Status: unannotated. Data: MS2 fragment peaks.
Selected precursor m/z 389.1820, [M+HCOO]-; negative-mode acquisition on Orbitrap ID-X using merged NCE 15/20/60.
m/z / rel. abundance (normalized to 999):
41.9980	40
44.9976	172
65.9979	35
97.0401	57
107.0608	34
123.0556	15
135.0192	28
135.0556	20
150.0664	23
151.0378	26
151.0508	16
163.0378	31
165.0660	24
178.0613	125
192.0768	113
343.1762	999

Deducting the [M+HCOO]- adduct from the precursor gives 389.1820 - 44.9982 = 344.1838 Da.
Against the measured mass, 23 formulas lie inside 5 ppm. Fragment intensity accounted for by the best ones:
C16H26F2N4S -2.4 ppm, 100%
C14H29FO8 -2.5 ppm, 67%
C18H24N4O3 -3.0 ppm, 100%
C9H26FN8O3P -3.4 ppm, 83%
C10H26ClFN8O2 -3.9 ppm, 70%
Tied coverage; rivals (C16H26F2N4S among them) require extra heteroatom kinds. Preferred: C18H24N4O3, -3.0 ppm, RDBE 9.
Fragment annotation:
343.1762 C18H23N4O3-, loss of formic acid from the adduct (CH2O2)
192.0768 C9H10N3O2-, loss of C10H15NO3
178.0613 C8H8N3O2-, loss of C11H17NO3
163.0378 C7H5N3O2-, loss of C12H20NO3
41.9980 CNO-, loss of C18H25N3O4; cyanate
Putative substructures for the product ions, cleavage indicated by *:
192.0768 *Cn1c(C)nc2onc(CC)c2c1=O
178.0613 *n1c(C)nc2onc(CC)c2c1=O
The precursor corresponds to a C18H24N4O3 species with structure CCc1noc2nc(C)n(CC(=O)NCCC3=CCCCC3)c(=O)c12.
